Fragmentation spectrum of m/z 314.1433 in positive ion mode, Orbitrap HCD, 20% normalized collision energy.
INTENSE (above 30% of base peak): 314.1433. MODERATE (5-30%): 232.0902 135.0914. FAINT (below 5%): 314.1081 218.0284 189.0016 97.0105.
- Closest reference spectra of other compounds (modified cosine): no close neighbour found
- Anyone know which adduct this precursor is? [M+H]+
- Top-ranked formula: C16H19N5S
- Major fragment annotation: 232.0902 C12H14N3S+, 135.0914 C8H11N2+
- Anyone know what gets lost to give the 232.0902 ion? C4H6N2
- Assigned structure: CCc1cc2c(N3CC(Cn4cc(C)cn4)C3)ncnc2s1
